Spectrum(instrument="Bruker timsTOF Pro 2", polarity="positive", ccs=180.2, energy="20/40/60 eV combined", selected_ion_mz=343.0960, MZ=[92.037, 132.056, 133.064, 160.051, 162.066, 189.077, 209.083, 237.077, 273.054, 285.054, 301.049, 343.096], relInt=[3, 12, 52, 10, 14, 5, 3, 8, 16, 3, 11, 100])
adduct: [M+H]+
neutral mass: 342.0884
precursor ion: C17H16ClN4O2+
fragments: 301.049 C14H10ClN4O2+; 273.054 C13H10ClN4O+; 162.066 C8H8N3O+; 133.064 C9H9O+; 132.056 C7H6N3+
formula: C17H15ClN4O2
rdbe: 12
groups: amide; benzene ring; pyridine; imidazole; aryl chloride
smiles: Cc1nc2cc(C(=O)N3CC(C)Oc4ccc(Cl)cc43)cnc2[nH]1
